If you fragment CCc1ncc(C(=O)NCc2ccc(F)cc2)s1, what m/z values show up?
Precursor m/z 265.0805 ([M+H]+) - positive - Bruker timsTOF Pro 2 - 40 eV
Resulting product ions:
{83.030, 22} {86.007, 204} {99.014, 960} {109.045, 279} [C7H6F+] {114.038, 999} [C5H8NS+]
